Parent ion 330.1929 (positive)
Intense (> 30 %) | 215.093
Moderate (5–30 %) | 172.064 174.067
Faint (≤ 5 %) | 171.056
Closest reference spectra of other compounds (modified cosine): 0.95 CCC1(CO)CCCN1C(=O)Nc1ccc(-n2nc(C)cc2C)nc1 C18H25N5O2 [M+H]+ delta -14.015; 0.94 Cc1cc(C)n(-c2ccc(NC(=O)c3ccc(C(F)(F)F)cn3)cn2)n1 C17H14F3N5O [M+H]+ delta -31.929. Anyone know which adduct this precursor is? [M+H]+. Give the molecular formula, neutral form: C17H23N5O2. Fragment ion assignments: 215.093 C11H11N4O+, 174.067 C9H8N3O+. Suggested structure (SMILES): Cc1cc(C)n(-c2ccc(NC(=O)N3CCCC(O)C3C)cn2)n1. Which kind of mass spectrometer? Bruker timsTOF Pro 2. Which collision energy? 40 eV. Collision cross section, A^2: 187.3.
